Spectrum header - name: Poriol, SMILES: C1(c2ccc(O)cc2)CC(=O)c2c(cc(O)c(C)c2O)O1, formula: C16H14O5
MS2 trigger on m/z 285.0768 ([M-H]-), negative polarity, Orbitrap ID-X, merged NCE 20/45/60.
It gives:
77.0391,9;79.0183,25;93.0340,5;97.0289,6;119.0496,50;121.0289,21;165.0185,34;285.0759,100
